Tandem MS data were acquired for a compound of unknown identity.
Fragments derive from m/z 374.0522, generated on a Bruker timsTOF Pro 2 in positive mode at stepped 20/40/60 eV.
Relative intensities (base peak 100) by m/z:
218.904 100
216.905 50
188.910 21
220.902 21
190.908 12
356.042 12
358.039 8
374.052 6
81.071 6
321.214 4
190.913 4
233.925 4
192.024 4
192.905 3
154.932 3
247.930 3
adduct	[M+H]+
neutral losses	H2O (water) to 356.042
formula	C16H21BrClNO2
smiles	O=C(NCC1(CCO)CCCCC1)c1ccc(Br)cc1Cl
